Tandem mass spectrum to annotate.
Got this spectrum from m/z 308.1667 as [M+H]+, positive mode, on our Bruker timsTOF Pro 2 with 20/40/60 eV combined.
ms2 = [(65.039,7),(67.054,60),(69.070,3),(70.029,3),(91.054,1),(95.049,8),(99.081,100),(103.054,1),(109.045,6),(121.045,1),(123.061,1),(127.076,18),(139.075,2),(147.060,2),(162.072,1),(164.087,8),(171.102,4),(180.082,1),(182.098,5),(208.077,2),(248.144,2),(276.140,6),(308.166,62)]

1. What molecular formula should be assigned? C17H22FNO3
2. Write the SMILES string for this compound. COCC1(C(=O)N2CCOC(c3ccccc3F)C2)CCC1
